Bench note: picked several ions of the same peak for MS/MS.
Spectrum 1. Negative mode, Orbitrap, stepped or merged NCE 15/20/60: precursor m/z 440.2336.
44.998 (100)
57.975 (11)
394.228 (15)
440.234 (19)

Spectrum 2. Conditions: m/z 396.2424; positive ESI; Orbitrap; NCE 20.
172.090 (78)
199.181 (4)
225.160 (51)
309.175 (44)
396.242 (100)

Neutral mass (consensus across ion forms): 395.2354 from 440.2336 as [M+HCOO]-, 395.2351 from 396.2424 as [M+H]+
Q: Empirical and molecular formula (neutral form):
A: C19H33N5O2S
Q: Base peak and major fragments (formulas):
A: from the [M+HCOO]- precursor, 394.228 C19H32N5O2S-
Q: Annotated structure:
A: CC(C)(C)c1nnc(CNC(=O)NCC2(N3CCOCC3)CCCCC2)s1
